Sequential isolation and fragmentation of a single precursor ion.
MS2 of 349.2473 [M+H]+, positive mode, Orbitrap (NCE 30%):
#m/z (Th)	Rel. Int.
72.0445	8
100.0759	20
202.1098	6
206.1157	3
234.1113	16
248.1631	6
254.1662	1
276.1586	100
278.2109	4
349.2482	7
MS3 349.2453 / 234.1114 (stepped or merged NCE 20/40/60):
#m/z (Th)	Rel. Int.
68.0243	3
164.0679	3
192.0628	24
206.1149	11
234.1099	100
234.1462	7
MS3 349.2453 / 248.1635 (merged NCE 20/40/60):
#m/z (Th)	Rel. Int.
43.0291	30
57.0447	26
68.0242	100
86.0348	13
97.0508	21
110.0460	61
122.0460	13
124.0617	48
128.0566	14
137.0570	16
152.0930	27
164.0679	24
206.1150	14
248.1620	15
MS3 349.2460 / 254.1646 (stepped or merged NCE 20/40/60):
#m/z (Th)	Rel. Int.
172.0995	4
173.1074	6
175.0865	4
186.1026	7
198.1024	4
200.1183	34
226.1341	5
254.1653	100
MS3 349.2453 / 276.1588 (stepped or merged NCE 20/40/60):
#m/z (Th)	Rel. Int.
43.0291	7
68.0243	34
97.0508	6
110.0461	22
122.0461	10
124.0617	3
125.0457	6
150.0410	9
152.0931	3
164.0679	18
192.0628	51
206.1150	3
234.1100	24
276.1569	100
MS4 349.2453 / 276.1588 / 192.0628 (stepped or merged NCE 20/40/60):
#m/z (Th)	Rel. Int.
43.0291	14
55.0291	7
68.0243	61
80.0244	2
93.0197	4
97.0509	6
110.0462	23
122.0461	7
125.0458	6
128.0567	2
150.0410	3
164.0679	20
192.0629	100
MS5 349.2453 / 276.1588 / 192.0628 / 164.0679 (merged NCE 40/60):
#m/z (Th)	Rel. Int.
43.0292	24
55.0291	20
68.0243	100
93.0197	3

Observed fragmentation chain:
C16H29N8O+, minus C7H17N gives C9H12N7O+
C16H29N8O+, minus C4H11N gives C12H18N7O+
Question: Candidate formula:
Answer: C16H28N8O
Question: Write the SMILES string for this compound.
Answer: c1(N(C#N)CC(=O)N(CC)CC)nc(NC(C)C)nc(NC(C)C)n1
Question: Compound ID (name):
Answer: 2-[[4,6-bis(isopropylamino)-1,3,5-triazin-2-yl](cyano)amino]-N,N-diethylacetamide
